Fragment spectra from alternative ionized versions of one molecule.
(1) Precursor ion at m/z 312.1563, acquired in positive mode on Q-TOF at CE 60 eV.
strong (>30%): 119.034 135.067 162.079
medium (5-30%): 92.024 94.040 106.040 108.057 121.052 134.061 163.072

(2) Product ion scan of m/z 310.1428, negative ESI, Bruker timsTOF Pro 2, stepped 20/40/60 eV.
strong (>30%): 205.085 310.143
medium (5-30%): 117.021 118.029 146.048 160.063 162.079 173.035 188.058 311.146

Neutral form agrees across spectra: 311.1490 from 312.1563 as [M+H]+, 311.1501 from 310.1428 as [M-H]-.
Formula	C15H17N7O
Fragments	from the [M-H]- precursor, 205.085 C8H9N6O-, 173.035 C7H3N5O-, 162.079 C7H8N5-, 160.063 C7H6N5-, 117.021 C5HN4-
Smiles	CN(CC(=O)NCCc1ccccn1)c1ncnc2nc[nH]c12
Name	2-[methyl(7H-purin-6-yl)amino]-N-[2-(pyridin-2-yl)ethyl]acetamide
